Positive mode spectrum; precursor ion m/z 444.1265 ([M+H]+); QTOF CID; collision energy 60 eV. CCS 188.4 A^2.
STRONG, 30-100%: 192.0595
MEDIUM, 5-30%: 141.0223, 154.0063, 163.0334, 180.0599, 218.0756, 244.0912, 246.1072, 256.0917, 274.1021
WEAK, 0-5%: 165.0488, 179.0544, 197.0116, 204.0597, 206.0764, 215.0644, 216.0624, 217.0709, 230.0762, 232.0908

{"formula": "C21H22ClN5O2S", "smiles": "c1c(NC(=O)C2CCN(c3ncnc4sc(C)c(C)c34)CC2)ccc(C(N)=O)c1Cl"}
